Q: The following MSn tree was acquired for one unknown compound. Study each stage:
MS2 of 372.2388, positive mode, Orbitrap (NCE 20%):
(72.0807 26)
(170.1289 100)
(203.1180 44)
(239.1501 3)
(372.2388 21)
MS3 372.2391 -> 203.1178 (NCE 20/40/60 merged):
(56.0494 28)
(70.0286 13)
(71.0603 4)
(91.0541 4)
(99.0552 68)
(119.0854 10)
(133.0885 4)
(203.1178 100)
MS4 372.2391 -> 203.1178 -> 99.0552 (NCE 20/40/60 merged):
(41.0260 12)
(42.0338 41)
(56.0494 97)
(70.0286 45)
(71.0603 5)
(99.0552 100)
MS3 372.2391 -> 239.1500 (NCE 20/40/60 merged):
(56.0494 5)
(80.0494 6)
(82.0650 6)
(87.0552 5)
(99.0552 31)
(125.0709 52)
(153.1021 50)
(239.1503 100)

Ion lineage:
C20H30N5O2+ -(C8H15N3O)-> C12H15N2O+ -(C8H8)-> C4H7N2O+
C20H30N5O2+ -(C9H11N)-> C11H19N4O2+
1. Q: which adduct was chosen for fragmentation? [M+H]+
2. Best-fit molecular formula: C20H29N5O2
3. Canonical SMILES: O=C(NCCN1CCc2ccccc2C1)N1CCC(N2CCNC2=O)CC1
